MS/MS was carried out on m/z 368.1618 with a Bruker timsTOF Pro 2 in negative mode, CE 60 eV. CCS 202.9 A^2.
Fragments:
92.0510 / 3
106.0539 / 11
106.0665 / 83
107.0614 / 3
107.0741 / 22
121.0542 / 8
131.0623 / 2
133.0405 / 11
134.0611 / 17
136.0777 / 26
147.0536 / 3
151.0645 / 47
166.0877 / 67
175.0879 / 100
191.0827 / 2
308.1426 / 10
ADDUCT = [M-H]-
FORMULA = C20H23N3O4
FRAGMENTS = 175.0879 C10H11N2O-, 166.0877 C9H12NO2-, 151.0645 C8H9NO2-, 136.0777 C8H10NO-, 134.0611 C8H8NO-, 107.0741 C7H9N-, 106.0665 C7H8N-, 106.0539 C6H6N2-
SMILES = CCc1[nH]c(C(=O)Nc2ccc(N3CCCC3=O)cc2)c(C)c1C(=O)OC
NAME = methyl 2-ethyl-4-methyl-5-{[4-(2-oxopyrrolidin-1-yl)phenyl]carbamoyl}-1H-pyrrole-3-carboxylate
